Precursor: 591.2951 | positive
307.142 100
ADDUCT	[2M+Na]+
FORMULA	C17H20N2O2
FRAGMENTS	307.142 C17H20N2NaO2+
INSTRUMENT	Bruker timsTOF Pro 2
COLLISION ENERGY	20 eV
CCS	245.4
